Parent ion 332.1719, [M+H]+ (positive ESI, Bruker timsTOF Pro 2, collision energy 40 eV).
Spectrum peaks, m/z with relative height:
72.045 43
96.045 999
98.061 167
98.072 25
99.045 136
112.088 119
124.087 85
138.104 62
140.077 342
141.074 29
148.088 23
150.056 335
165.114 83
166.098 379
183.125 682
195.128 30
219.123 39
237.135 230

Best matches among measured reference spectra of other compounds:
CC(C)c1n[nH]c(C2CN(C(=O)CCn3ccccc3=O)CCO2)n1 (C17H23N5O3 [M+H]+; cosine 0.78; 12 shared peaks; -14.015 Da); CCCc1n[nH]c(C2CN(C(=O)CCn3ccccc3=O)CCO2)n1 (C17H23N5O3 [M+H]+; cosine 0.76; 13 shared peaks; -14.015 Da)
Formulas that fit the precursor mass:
C16H21N5O3 (+0.6 ppm), C10H27Cl2N7O (-2.4 ppm), C10H22N9O2P (+3.7 ppm), C9H26FN7OS2 (+6.6 ppm), C8H26ClN9OS (-7.0 ppm); 35 CHNOPSFCl formulas within 10 ppm
Which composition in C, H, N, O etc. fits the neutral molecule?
C16H21N5O3
Formula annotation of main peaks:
237.135 C11H17N4O2+; 183.125 C8H15N4O+; 166.098 C8H12N3O+; 150.056 C8H8NO2+; 96.045 C5H6NO+
Assign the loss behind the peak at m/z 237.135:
C5H5NO
Q: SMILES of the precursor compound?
CCc1n[nH]c(C2CN(C(=O)CCn3ccccc3=O)CCO2)n1
Assigned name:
1-{3-[2-(3-ethyl-1H-1,2,4-triazol-5-yl)morpholin-4-yl]-3-oxopropyl}-1,2-dihydropyridin-2-one
